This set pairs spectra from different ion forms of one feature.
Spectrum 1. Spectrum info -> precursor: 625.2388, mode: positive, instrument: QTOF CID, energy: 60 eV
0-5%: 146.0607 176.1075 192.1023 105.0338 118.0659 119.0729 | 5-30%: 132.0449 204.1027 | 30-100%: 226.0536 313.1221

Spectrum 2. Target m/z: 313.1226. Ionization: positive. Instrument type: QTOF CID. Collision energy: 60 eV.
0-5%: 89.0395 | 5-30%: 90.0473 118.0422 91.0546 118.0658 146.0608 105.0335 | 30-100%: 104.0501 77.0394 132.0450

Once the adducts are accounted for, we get 312.1158 from 625.2388 as [2M+H]+; 312.1153 from 313.1226 as [M+H]+.
- Which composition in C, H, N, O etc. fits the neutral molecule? C14H20N2O4S
- Peak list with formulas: from the [M+H]+ precursor, 132.0450 C8H6NO+; 118.0422 C8H6O+; 104.0501 C7H6N+; 90.0473 C7H6+; 77.0394 C6H5+
- Elucidated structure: CCS(=O)(=O)NCc1ccc(C(=O)N2CC(C)(O)C2)cc1
